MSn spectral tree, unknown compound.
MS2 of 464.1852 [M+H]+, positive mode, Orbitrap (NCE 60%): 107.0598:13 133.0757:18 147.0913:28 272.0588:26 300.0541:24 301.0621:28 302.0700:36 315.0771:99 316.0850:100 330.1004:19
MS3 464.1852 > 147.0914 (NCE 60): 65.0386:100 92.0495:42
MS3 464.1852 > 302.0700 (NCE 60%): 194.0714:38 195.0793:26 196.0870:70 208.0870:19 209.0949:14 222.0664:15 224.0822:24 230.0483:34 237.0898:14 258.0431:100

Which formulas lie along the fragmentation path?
C25H27ClN5O2+ -(C16H16ClN3O2)-> C9H11N2+
C25H27ClN5O2+ -(C10H14N2)-> C15H13ClN3O2+
formula	C25H26ClN5O2
class	Azoles / Imidazoles
smiles	COc1cc(OC)c(-c2cn3ccc(N4CCC(NCc5ccncc5)C4)cc3n2)cc1Cl
